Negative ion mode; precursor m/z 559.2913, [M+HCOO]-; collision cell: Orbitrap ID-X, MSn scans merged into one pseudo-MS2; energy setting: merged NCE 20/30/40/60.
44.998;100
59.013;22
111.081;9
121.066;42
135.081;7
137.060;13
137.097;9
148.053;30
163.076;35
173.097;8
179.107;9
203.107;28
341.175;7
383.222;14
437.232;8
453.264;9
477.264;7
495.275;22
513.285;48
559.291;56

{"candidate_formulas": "C30H42O7 (+0.1 ppm), C16H39F5N10OS (-3.5 ppm), C24H44ClN6O2P (-4.1 ppm); 88 CHNOPSFCl formulas within 5 ppm", "formula": "C30H42O7", "precursor_ion": "C31H43O9-", "fragments": "513.285 C30H41O7-; 495.275 C30H39O6-; 383.222 C24H31O4-; 203.107 C13H15O2-; 163.076 C10H11O2-; 148.053 C9H8O2-; 137.060 C8H9O2-; 121.066 C8H9O-", "np_class": "Terpenoids / Triterpenoids", "groups": "ketone; alcohol; steroid-type tetracycle", "smiles": "CC(C)(O)C=CC(=O)C(C)(O)C1C(O)CC2(C)C3CC=C4C(C=C(O)C(=O)C4(C)C)C3(C)C(=O)CC12C", "name": "Cucurbitacin I", "main_family": "Cucurbitaceae"}
